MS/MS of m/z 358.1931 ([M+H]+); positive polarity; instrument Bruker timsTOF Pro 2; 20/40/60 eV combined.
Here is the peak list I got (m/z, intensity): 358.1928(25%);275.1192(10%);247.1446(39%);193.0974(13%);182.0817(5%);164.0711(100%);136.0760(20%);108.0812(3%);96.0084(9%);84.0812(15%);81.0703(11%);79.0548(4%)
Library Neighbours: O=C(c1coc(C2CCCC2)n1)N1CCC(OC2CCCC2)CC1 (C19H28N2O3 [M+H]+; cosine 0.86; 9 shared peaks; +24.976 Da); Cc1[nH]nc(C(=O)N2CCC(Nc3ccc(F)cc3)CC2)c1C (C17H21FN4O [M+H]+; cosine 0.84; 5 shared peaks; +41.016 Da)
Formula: C20H24FN3O2
Precursor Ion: C20H25FN3O2+
Diagnostic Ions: 84.0812 = tetrahydropyridinium (piperidine type)
Smiles: O=C(c1coc(C2CCCC2)n1)N1CCC(Nc2ccc(F)cc2)CC1
